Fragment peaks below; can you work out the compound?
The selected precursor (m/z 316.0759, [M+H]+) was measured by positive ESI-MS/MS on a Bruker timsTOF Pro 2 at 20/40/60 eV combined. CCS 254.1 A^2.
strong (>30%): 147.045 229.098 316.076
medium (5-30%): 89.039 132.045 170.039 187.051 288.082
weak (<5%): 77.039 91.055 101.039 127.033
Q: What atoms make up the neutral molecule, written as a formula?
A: C15H13N3O3S
Q: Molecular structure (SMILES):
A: O=c1cc(C(=O)Nc2nnc(C(C)C)s2)oc2ccccc12
